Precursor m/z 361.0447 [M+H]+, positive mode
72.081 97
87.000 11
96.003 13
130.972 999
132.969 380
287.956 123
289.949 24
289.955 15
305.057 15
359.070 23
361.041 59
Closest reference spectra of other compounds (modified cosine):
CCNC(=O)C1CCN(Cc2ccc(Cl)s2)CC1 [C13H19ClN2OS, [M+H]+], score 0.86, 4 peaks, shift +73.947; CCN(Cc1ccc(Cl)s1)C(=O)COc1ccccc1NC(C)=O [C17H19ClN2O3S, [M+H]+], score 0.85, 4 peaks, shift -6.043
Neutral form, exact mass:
360.0369
Write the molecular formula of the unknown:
C14H17ClN2O3S2
Fragment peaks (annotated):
287.956 C10H7ClNO3S2+; 130.972 C5H4ClS+; 72.081 C4H10N+
Candidate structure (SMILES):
CCN(CC)S(=O)(=O)c1ccc(=O)n(Cc2ccc(Cl)s2)c1
Best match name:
1-[(5-chlorothiophen-2-yl)methyl]-N,N-diethyl-6-oxo-1,6-dihydropyridine-3-sulfonamide
MS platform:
Bruker timsTOF Pro 2
Collision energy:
stepped 20/40/60 eV
Collision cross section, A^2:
174.4
